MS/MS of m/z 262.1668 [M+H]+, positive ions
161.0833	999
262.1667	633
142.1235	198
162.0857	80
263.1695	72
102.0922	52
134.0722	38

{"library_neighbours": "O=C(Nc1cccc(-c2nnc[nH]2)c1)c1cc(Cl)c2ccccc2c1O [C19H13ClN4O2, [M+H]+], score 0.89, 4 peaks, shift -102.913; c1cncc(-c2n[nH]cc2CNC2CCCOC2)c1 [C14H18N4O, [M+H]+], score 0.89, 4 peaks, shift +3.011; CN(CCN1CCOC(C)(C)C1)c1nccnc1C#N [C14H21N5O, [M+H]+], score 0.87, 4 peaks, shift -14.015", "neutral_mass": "261.1590", "candidate_formulas": "C13H19N5O (+2.2 ppm), C12H24ClN3O (-4.8 ppm), C8H19F4N5 (+7.1 ppm), C12H23NO5 (+7.3 ppm); 7 CHNOPSFCl formulas within 10 ppm", "formula": "C13H19N5O", "fragments": "161.0833 C8H9N4+, 142.1235 C8H16NO+, 134.0722 C7H8N3+, 102.0922 C5H12NO+", "groups": "tertiary amine; nitrile; morpholine", "smiles": "CC1COCCN1C(C)CNc1nccnc1C#N", "instrument": "Bruker timsTOF Pro 2", "collision_energy": "20 eV", "ccs": "159.4"}
